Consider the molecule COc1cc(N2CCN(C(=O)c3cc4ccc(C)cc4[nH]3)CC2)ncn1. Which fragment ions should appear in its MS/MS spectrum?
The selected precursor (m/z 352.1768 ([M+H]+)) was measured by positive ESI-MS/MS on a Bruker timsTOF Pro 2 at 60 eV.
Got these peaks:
(195.1244, 100) (158.0604, 55) (152.0822, 45) (138.0665, 70) (130.0654, 43) (125.0585, 27) (111.0557, 22) (103.0546, 76)
CCS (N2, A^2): 192.0
